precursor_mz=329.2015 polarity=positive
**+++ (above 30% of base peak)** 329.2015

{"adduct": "[M]+", "formula": "C23H25N2+", "instrument": "Orbitrap ID-X", "collision_energy": "NCE 20"}
